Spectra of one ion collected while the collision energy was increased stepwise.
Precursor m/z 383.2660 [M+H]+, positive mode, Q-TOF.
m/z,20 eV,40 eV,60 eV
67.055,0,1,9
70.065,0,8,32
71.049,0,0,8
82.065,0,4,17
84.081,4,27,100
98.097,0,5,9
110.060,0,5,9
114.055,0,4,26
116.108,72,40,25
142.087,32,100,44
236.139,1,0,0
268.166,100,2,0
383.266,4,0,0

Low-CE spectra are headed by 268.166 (C13H22N3O3+); high-CE spectra are headed by 84.081 (C5H10N+).
{"fragments": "268.166 C13H22N3O3+, 142.087 C7H12NO2+, 116.108 C6H14NO+, 114.055 C5H8NO2+, 84.081 C5H10N+, 82.065 C5H8N+, 70.065 C4H8N+", "formula": "C19H34N4O4", "smiles": "COC1CCN(C(=O)NCC2(NC(=O)N3CCC(OC)CC3)CCC2)CC1"}
